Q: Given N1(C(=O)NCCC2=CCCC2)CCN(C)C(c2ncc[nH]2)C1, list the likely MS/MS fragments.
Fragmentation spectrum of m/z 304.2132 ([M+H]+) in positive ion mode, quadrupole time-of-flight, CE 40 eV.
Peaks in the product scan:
70.0657 = 5, 83.0607 = 3, 84.0687 = 12, 85.0764 = 4, 95.0861 = 6, 97.0766 = 35, 99.0925 = 100, 111.0562 = 32, 141.0900 = 5, 142.0984 = 8, 154.0982 = 10, 167.1302 = 3
